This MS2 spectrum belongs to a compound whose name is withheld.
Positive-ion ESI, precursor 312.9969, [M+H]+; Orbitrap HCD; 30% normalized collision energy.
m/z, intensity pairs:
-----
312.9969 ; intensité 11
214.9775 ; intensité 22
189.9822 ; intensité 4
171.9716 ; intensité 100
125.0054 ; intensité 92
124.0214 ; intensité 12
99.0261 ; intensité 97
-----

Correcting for [M+H]+, the parent compound comes out at 312.9969 - 1.0073 = 311.9896 Da.
formula_candidates=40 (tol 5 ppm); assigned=C13H10Cl2N2OS; error=+1.7 ppm; rdbe=9
Interpreting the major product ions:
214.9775 C8H5Cl2N2O+, loss of C5H6S
171.9716 C7H4Cl2N+, loss of C6H7NOS
125.0054 C6H5OS+, loss of C7H6Cl2N2
124.0214 C6H6NS+, loss of C7H5Cl2NO
99.0261 C5H7S+, loss of C8H4Cl2N2O
Result: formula C13H10Cl2N2OS, SMILES Cc1ccsc1C(=O)NN=Cc1c(Cl)cccc1Cl
